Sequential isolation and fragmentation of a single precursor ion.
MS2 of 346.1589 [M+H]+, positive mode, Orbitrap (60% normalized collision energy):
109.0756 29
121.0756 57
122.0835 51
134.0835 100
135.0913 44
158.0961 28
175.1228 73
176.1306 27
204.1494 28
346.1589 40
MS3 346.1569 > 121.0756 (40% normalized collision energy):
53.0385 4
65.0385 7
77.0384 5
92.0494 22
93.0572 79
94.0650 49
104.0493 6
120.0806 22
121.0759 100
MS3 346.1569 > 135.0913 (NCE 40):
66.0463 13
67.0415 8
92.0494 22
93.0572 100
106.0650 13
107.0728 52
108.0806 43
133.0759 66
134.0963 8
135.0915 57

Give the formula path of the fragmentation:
C18H24N3O2S+ -(C11H15NO2S)-> C7H9N2+
C18H24N3O2S+ -(C10H13NO2S)-> C8H11N2+
1. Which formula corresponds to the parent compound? C18H23N3O2S
2. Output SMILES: Cc1cc(N2CCC(CNS(=O)(=O)c3ccccc3)CC2)ccn1
